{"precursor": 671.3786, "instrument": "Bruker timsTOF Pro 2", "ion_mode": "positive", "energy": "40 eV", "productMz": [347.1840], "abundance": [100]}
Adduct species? [2M+Na]+
Assigned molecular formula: C19H24N4O
